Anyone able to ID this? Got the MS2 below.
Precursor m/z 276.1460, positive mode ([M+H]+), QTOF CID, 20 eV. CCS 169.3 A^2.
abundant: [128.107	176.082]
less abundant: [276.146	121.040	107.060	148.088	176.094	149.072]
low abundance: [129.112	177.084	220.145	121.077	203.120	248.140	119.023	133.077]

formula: C13H17N5O2
smiles: CCC1(C)CN(C(=O)c2ccc3nnnn3c2)CCO1
